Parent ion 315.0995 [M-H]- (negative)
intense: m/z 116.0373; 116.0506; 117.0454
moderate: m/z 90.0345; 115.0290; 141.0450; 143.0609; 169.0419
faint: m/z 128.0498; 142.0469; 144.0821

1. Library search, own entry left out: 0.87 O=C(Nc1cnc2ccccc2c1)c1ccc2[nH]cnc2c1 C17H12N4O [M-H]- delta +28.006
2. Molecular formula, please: C17H12N6O
3. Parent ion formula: C17H11N6O-
4. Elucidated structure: O=C(Nc1cnc2ccccc2c1)c1cccc(-n2cnnn2)c1
5. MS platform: Bruker timsTOF Pro 2
6. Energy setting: 60 eV
7. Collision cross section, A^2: 247.1
